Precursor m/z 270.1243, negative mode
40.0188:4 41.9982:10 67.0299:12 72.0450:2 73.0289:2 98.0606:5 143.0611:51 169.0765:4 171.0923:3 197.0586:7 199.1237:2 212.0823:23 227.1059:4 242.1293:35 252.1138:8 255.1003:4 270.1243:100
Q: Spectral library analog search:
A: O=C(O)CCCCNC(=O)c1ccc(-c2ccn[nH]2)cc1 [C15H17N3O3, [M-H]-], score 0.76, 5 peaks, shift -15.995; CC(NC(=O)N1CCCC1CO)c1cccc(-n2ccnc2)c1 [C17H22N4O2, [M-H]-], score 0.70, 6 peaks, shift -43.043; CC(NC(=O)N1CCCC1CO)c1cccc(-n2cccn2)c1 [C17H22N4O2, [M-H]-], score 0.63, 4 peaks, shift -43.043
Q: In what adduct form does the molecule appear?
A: [M-H]-
Q: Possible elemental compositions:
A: C12H21ClF3N (+0.4 ppm), C15H17N3O2 (-1.8 ppm), C10H17F4N3O (+3.0 ppm), C8H14FN9O (+3.8 ppm); 8 CHNOPSFCl formulas within 5 ppm
Q: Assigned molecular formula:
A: C15H17N3O2
Q: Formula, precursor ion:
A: C15H16N3O2-
Q: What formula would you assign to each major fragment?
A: 242.1293 C14H16N3O-, 212.0823 C12H10N3O-, 143.0611 C9H7N2-
Q: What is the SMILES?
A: CC(NC(=O)C1(O)CC1)c1ccc(-n2ccnc2)cc1
Q: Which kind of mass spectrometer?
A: Orbitrap ID-X
Q: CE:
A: NCE 20/30/60 merged
